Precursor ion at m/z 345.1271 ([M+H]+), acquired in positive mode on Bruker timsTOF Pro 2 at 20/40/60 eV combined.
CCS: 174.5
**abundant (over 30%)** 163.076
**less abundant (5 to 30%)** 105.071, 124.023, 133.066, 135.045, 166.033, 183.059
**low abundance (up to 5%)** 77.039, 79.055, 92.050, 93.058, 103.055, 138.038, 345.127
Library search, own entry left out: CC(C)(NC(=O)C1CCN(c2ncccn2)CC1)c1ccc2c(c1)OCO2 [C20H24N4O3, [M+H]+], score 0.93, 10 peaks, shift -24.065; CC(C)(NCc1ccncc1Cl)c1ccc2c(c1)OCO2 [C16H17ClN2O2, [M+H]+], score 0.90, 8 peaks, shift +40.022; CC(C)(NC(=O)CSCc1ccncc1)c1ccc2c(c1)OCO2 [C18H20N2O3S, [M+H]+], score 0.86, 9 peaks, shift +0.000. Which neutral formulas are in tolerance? C18H20N2O3S (+1.0 ppm), C13H15F3N6O2 (-3.0 ppm), C12H23Cl2FN4O2 (+4.7 ppm), C13H24ClF2N2O2P (-9.8 ppm); 80 CHNOPSFCl formulas within 10 ppm. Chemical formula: C18H20N2O3S. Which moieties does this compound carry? amide; thioether; benzene ring; pyridine. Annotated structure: CC(C)(NC(=O)CSCc1ccccn1)c1ccc2c(c1)OCO2.
